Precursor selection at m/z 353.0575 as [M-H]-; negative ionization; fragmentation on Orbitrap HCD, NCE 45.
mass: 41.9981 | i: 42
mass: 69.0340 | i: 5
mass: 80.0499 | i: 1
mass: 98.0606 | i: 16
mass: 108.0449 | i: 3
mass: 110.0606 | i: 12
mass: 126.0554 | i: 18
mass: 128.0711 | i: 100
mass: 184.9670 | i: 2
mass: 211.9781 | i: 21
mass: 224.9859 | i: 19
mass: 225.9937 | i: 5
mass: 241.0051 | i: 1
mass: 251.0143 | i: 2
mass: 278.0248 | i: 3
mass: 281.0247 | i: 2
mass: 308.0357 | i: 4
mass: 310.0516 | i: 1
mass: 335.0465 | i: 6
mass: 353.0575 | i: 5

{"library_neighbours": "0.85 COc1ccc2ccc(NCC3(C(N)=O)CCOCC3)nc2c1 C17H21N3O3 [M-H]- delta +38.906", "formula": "C15H16Cl2N4O2", "rdbe": "9", "smiles": "NC(=O)C1(CNc2cnc3cc(Cl)c(Cl)cc3n2)CCOCC1"}
